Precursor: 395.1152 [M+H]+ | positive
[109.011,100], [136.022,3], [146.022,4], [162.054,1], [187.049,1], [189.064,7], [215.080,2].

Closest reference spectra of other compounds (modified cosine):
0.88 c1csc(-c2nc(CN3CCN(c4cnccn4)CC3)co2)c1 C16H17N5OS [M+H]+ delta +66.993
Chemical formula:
C18H17F3N4OS
Unsaturation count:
11
Any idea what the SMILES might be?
FC(F)(F)c1ccnc(N2CCN(Cc3coc(-c4cccs4)n3)CC2)c1
Common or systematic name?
1-{[2-(thiophen-2-yl)-1,3-oxazol-4-yl]methyl}-4-[4-(trifluoromethyl)pyridin-2-yl]piperazine
Instrument:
Bruker timsTOF Pro 2
Which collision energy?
60 eV
Collision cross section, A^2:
193.5
